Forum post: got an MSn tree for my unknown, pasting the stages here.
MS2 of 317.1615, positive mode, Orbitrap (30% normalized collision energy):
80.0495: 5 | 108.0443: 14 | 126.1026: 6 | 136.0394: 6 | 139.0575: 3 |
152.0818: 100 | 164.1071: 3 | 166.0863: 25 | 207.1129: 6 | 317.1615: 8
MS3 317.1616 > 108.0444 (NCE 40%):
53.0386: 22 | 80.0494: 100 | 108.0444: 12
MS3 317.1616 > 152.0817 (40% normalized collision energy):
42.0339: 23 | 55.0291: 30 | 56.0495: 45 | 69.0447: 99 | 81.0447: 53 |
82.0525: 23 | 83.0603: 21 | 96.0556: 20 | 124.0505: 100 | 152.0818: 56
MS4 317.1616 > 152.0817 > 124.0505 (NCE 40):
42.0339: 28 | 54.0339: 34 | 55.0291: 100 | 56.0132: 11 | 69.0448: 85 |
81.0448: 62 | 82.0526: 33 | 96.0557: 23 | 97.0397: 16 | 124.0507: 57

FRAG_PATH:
C16H21N4O3+ -(C10H15N3O2)-> C6H6NO+
C16H21N4O3+ -(C9H11NO2)-> C7H10N3O+ -(C2H4)-> C5H6N3O+
1. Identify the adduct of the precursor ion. [M+H]+
2. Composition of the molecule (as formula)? C16H20N4O3
3. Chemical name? 1-(2,2-dimethyl-1,3-dioxaindan-5-yl)-3-(3-ethyl-1-methyl-1H-pyrazol-4-yl)urea
4. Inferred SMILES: CCc1nn(C)cc1NC(=O)Nc1ccc2c(c1)OC(C)(C)O2
